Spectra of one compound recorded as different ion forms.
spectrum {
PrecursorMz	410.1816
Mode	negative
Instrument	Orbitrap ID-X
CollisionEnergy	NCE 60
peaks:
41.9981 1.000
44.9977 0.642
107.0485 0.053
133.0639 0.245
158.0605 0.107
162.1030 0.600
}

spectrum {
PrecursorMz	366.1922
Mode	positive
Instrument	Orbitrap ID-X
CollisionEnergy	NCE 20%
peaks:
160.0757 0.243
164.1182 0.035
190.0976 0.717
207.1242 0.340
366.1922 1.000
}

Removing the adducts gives 365.1834 from 410.1816 as [M+HCOO]-; 365.1849 from 366.1922 as [M+H]+.
Question: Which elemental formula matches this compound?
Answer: C20H23N5O2
Question: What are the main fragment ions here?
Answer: from the [M+HCOO]- precursor, 162.1030 C9H12N3-, 158.0605 C10H8NO-, 133.0639 C7H7N3-, 107.0485 C5H5N3-, 41.9981 CNO-
Question: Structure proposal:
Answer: O=C(Nc1ccc(N2CCCC2)nc1)NC1CC(=O)N(c2ccccc2)C1
Question: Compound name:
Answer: 3-(5-oxo-1-phenylpyrrolidin-3-yl)-1-[6-(pyrrolidin-1-yl)pyridin-3-yl]urea
